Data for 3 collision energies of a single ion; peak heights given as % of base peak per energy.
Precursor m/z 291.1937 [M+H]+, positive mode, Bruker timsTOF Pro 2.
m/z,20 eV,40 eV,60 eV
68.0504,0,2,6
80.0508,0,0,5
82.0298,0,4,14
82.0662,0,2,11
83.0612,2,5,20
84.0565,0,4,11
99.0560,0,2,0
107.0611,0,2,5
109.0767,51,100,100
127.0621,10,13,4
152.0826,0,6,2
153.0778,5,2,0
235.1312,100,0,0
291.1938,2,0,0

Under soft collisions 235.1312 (C10H15N6O+) leads; under hard collisions 109.0767 (C6H9N2+) leads.
1. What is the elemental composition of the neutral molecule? C14H22N6O
2. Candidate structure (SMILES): n1cc(C(=O)NC(C)c2cn(C(C)(C)C)nc2C)n(C)n1
